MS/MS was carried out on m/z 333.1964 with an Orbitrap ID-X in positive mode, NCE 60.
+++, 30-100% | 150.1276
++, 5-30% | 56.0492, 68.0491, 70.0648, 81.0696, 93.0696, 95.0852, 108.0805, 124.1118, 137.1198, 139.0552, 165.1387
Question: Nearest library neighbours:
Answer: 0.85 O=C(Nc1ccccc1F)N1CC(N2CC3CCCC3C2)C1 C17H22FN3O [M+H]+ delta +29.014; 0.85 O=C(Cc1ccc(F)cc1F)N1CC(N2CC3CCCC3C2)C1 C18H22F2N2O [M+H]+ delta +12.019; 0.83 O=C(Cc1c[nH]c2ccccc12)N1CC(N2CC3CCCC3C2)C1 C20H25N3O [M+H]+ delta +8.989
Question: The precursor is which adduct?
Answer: [M+H]+
Question: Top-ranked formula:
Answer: C19H25FN2O2
Question: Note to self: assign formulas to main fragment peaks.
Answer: 150.1276 C10H16N+; 139.0552 C8H8FO+; 137.1198 C9H15N+; 124.1118 C8H14N+; 108.0805 C7H10N+; 95.0852 C7H11+; 81.0696 C6H9+; 56.0492 C3H6N+
Question: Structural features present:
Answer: amide; tertiary amine; benzene ring; pyrrolidine; aryl fluoride
Question: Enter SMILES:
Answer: CC(Oc1ccccc1F)C(=O)N1CC(N2CC3CCCC3C2)C1
